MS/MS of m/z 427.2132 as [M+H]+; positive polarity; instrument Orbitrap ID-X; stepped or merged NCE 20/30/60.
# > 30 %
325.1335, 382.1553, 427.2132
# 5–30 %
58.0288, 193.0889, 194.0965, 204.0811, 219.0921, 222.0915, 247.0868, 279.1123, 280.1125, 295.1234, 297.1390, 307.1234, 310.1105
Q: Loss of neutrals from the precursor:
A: C2H7N (dimethylamine or ethylamine) to 382.1553
Q: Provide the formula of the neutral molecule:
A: C26H26N4O2
Q: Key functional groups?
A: amide, tertiary amine, benzene ring, indole
Q: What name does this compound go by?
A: MEK inhibitor
Q: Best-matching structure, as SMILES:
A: CNC(=O)c1ccc2c(C(=Nc3cccc(CN(C)C)c3)c3ccccc3)c(O)[nH]c2c1
